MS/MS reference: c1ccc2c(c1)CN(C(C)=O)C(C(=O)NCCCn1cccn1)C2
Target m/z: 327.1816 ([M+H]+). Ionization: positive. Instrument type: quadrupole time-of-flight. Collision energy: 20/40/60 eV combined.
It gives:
109.076 2 C6H9N2+ / 115.054 3 C9H7+ / 117.058 3 C8H7N+ / 130.065 22 C9H8N+ / 132.081 100 C9H10N+ / 174.092 44 C11H12NO+ / 202.087 33 C12H12NO2+
